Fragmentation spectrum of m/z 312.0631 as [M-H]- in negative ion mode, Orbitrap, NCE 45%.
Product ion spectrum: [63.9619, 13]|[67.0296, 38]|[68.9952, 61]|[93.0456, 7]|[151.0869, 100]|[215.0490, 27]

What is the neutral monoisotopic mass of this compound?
313.0708
Annotated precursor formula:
C10H13F3N3O3S-
Product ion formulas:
215.0490 C8H11N2O3S-, 93.0456 C5H5N2-, 68.9952 CF3-, 67.0296 C3H3N2-, 63.9619 O2S-
Deduce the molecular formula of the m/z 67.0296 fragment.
C3H3N2-
What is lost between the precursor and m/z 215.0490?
C2H2F3N
Formula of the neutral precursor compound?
C10H14F3N3O3S
From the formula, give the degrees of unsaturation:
4
List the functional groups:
sulfonamide, pyrazole, trifluoromethyl
Tentative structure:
O=S(=O)(NCC(F)(F)F)c1cnn(C2CCOCC2)c1
